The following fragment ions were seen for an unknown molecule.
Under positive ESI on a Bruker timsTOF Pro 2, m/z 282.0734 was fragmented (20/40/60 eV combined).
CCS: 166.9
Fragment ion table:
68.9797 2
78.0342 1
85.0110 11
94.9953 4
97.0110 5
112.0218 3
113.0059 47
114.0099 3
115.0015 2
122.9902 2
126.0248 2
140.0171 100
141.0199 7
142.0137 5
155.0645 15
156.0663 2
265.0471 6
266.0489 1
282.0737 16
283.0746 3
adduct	[M+H]+
formula	C12H15N3OS2
smiles	CCCc1cnc(NCc2cc(C(N)=O)cs2)s1
name	5-{[(5-propyl-1,3-thiazol-2-yl)amino]methyl}thiophene-3-carboxamide
